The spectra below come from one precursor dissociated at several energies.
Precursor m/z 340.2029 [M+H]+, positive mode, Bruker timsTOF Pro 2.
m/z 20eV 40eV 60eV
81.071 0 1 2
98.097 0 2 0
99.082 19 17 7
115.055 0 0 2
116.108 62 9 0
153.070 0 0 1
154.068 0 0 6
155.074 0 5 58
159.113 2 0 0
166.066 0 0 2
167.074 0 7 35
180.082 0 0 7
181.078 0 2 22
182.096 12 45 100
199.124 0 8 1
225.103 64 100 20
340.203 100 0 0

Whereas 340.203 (C20H26N3O2+) is the most intense fragment under gentle conditions, 182.096 (C13H12N+) prevails under harsh ones.
FRAGMENTS: 225.103 C14H13N2O+, 182.096 C13H12N+, 181.078 C12H9N2+, 167.074 C12H9N+, 155.074 C11H9N+, 116.108 C6H14NO+, 99.082 C6H11O+
FORMULA: C20H25N3O2
NAME: 3-[1-(oxolan-2-yl)ethyl]-1-{1-[4-(pyridin-3-yl)phenyl]ethyl}urea
SMILES: CC(NC(=O)NC(C)C1CCCO1)c1ccc(-c2cccnc2)cc1
